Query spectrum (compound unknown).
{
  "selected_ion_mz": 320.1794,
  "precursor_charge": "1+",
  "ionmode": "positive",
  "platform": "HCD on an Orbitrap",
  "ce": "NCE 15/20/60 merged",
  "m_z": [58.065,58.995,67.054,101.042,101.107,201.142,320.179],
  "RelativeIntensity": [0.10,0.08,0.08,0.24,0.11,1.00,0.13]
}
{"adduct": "[M+H]+", "formula": "C17H25N3OS", "rdbe": "7", "smiles": "O=C(Nc1ccccc1)N1CCCN(C2CCSCC2)CC1"}
